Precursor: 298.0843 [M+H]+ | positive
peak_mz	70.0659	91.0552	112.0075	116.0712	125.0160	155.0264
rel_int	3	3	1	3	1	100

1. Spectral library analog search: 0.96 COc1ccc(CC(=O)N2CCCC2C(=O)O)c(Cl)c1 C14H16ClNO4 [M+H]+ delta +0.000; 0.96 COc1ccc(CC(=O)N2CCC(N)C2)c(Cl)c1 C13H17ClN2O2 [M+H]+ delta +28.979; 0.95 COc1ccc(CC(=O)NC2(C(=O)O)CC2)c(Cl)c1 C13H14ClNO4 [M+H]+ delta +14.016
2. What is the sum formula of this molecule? C14H16ClNO4
3. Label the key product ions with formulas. 155.0264 C8H8ClO+; 91.0552 C7H7+
4. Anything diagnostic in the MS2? 91.0552 = benzyl/tropylium
5. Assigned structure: COc1ccc(CC(=O)NC2(C(=O)O)CCC2)c(Cl)c1
6. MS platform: Bruker timsTOF Pro 2
7. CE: 40 eV
8. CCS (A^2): 162.3
